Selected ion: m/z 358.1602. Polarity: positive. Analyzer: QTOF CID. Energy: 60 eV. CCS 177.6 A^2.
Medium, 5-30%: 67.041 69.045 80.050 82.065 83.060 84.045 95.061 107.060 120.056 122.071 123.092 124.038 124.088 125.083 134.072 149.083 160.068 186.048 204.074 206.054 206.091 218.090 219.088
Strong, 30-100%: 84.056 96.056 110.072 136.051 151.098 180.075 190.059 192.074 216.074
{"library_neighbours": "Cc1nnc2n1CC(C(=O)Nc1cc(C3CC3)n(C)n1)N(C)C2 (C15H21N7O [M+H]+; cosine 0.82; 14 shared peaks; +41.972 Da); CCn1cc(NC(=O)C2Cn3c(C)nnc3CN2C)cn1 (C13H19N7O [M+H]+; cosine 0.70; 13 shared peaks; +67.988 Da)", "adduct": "[M+H]+", "candidate_formulas": "C16H22ClF2N5 (-0.7 ppm), C14H18F3N7O (+1.2 ppm), C16H24FN3O3S (+1.9 ppm), C15H32ClNO2S2 (-9.5 ppm); 65 CHNOPSFCl formulas within 10 ppm", "formula": "C14H18F3N7O", "precursor_ion": "C14H19F3N7O+", "smiles": "Cc1cc(NC(=O)C2Cn3c(C)nnc3CN2C)nn1CC(F)(F)F"}
